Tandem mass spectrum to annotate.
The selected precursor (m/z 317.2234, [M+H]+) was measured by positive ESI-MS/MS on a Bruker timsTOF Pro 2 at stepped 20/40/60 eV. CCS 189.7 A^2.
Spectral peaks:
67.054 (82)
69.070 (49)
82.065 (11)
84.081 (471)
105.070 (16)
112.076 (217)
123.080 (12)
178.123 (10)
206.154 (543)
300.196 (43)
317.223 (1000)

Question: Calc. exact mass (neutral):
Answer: 316.2151
Question: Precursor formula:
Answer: C19H29N2O2+
Question: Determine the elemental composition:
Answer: C19H28N2O2
Question: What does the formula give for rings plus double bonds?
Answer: 7
Question: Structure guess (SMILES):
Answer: Cc1ccc(OC2CCN(C(=O)C3CCC(N)C3)CC2)cc1C
